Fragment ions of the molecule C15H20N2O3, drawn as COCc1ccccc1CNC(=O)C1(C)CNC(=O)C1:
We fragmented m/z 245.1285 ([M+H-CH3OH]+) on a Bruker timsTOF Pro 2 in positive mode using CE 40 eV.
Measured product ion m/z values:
216.1011 (4) (C13H14NO2+); 188.1083 (8) (C12H14NO+);
146.0609 (100) (C9H8NO+); 132.0812 (7) (C9H10N+);
128.0498 (8) (C9H6N+); 120.0802 (9) (C8H10N+);
119.0501 (25) (C8H7O+); 118.0658 (37) (C8H8N+);
117.0583 (5) (C8H7N+); 105.0701 (10) (C8H9+);
103.0550 (2) (C8H7+); 98.0608 (4) (C5H8NO+);
93.0699 (6) (C7H9+); 91.0547 (25) (C7H7+);
77.0386 (4) (C6H5+)
Collision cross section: 151.9
